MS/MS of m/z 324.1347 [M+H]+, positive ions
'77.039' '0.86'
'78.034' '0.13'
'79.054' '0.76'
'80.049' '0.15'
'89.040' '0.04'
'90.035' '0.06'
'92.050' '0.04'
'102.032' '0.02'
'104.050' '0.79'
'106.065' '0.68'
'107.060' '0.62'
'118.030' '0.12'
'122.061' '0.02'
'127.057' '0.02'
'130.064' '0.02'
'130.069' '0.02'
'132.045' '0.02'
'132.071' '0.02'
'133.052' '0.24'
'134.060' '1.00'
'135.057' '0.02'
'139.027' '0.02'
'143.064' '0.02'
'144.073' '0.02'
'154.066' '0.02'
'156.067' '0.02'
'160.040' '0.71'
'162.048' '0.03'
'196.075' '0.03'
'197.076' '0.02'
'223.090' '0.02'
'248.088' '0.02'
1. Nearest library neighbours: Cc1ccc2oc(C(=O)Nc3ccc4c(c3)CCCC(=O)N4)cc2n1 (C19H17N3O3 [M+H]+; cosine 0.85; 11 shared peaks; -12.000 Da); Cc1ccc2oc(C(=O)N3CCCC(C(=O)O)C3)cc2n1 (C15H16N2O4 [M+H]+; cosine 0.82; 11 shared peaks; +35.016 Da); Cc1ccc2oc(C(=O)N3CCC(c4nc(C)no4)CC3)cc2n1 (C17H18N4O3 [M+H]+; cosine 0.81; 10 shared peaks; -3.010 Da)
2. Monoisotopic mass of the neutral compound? 323.1270
3. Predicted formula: C18H17N3O3
4. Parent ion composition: C18H18N3O3+
5. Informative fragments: 77.039 = phenyl
6. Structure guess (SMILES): CCC(=O)Nc1ccc(NC(=O)c2cc3nc(C)ccc3o2)cc1
7. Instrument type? Bruker timsTOF Pro 2
8. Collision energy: 60 eV
9. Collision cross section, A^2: 190.0
